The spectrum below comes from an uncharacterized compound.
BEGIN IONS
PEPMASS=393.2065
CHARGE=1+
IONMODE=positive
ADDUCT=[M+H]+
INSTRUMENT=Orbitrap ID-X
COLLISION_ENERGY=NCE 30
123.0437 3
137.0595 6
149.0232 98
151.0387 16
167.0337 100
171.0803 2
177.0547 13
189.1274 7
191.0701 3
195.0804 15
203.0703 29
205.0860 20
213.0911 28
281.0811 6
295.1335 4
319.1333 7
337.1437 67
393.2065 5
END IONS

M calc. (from [M+H]+): 393.2065 - 1.0073 = 392.1992 Da
Mass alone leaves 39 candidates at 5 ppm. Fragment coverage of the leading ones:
C25H28O4 +1.2 ppm, 100%
C23H30F2OS +1.7 ppm, 91%
C20H29ClN4O2 +3.4 ppm, 97%
Since C25H28O4 explains more fragment intensity than any rival, it was chosen (+1.2 ppm, RDBE 12).
Taking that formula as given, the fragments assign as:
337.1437 C21H21O4+, loss of butene (C4H8)
213.0911 C14H13O2+, loss of C11H16O2
205.0860 C12H13O3+, loss of C13H16O
203.0703 C12H11O3+, loss of C13H18O
149.0232 C8H5O3+, loss of C17H24O
Rough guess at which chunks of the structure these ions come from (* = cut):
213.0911 *c1ccc2c(c1CC=C(C)C)OC(*)CC2=O
205.0860 *Oc1c(C(*)=O)ccc(O)c1CC=C(C)C
203.0703 *Oc1c(C(*)=O)ccc(O)c1CC=C(C)C
The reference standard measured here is Glabrol, C25H28O4, CC(C)=CCc1cc(C2CC(=O)c3ccc(O)c(CC=C(C)C)c3O2)ccc1O.
From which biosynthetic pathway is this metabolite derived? Shikimates and Phenylpropanoids / Flavonoids / Flavanones
